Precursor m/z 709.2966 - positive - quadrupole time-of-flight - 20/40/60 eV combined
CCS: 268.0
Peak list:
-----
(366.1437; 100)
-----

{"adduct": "[2M+Na]+", "formula": "C18H21N3O4"}
